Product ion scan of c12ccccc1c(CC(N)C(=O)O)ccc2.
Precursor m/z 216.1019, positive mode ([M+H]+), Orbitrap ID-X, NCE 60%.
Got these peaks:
169.065 | 4% C12H9O+
157.088 | 2%
153.070 | 100% C12H9+
152.062 | 36% C12H8+
145.065 | 4%
143.085 | 3% C11H11+
141.070 | 4% C11H9+
129.070 | 51% C10H9+
128.062 | 28% C10H8+
